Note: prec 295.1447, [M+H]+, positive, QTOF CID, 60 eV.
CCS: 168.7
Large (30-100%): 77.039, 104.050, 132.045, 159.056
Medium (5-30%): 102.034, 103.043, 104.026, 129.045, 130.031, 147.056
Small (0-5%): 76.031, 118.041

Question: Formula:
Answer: C18H18N2O2
Question: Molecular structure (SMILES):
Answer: Cc1cccc(OCCCn2ncc3ccccc3c2=O)c1
